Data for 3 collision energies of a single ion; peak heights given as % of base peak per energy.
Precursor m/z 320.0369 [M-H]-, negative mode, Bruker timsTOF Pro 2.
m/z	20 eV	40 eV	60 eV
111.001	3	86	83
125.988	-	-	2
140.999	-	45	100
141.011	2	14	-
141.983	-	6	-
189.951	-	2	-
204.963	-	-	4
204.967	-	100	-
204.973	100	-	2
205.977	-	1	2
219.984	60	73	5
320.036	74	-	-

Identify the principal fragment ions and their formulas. 219.984 C7H7ClNO3S-; 204.973 C7H6ClO3S-; 141.011 C7H6ClO-; 111.001 C6H4Cl-
Write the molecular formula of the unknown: C12H16ClNO5S
In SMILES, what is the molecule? CCCC(NS(=O)(=O)c1ccc(OC)c(Cl)c1)C(=O)O
Which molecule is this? 2-(3-chloro-4-methoxybenzenesulfonamido)pentanoic acid
